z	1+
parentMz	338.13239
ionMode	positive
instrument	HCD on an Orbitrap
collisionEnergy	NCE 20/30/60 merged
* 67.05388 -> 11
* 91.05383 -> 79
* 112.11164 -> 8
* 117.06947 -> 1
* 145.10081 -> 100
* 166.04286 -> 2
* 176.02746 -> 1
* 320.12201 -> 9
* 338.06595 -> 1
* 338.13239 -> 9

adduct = [M+H]+
formula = C19H19N3OS
smiles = Cc1ccc2nsnc2c1NC(=O)C1(c2ccccc2)CCCC1
